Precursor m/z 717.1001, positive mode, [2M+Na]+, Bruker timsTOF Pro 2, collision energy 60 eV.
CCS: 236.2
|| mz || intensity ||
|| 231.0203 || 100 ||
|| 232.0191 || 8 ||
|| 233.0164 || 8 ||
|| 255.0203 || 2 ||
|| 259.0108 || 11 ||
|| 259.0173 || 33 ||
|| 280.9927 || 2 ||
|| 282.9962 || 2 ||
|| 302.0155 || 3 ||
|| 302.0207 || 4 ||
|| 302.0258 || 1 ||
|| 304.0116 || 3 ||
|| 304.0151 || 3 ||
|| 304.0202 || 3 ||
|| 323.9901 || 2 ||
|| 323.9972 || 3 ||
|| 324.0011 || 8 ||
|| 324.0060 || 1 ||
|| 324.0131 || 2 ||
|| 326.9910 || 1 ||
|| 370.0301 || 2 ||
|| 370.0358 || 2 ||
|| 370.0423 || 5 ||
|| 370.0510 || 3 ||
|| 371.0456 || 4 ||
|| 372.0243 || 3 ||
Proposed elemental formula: C13H12F3N3O3S
Anyone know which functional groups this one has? amide; imide; nitrile; carbamate; thioether; pyridine; trifluoromethyl
Give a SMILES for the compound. CCOC(=O)NC(=O)CSc1nc(C)cc(C(F)(F)F)c1C#N
